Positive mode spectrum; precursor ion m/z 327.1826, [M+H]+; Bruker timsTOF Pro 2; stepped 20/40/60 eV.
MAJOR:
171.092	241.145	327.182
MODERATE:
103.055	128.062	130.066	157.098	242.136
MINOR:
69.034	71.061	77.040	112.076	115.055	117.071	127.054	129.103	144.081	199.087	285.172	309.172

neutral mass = 326.1743
precursor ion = C18H23N4O2+
fragments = 309.172 C18H21N4O+, 241.145 C14H17N4+, 171.092 C11H11N2+, 157.098 C7H13N2O2+, 112.076 C6H10NO+
neutral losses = H2O (water) to 309.172
diagnostic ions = 77.040 = phenyl
formula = C18H22N4O2
rdbe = 10
groups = amide; lactam; benzene ring; pyrazole
smiles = Cc1nn(CC(=O)N2CCNC(=O)CC2C)cc1-c1ccccc1
